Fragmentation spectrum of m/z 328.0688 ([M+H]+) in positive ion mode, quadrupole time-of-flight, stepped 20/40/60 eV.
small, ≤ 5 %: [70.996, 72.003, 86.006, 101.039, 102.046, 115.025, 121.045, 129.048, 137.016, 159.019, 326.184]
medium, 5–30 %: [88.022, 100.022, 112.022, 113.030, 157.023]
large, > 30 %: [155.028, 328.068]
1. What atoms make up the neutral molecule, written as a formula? C14H15ClFN3OS
2. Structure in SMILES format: Cc1ncc(CNC(=O)NC(C)c2ccc(F)cc2Cl)s1
